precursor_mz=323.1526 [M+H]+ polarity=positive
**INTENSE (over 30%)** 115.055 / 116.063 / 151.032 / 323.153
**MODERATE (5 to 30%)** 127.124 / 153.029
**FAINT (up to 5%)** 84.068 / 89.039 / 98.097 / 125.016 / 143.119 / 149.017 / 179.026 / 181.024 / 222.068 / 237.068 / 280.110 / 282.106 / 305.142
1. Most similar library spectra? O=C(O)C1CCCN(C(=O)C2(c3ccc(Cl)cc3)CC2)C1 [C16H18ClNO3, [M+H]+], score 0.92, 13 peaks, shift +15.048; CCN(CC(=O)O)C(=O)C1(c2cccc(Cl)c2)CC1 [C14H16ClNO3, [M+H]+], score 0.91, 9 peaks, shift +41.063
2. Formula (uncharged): C17H23ClN2O2
3. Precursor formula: C17H24ClN2O2+
4. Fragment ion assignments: 280.110 C15H19ClNO2+; 179.026 C10H8ClO+; 151.032 C9H8Cl+; 127.124 C7H15N2+; 116.063 C9H8+; 115.055 C9H7+
5. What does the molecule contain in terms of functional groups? amide; alcohol; tertiary amine; benzene ring; piperazine; aryl chloride
6. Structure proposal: CC(O)CN1CCN(C(=O)C2(c3ccc(Cl)cc3)CC2)CC1
7. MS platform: Bruker timsTOF Pro 2
8. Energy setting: stepped 20/40/60 eV
9. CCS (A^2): 177.7
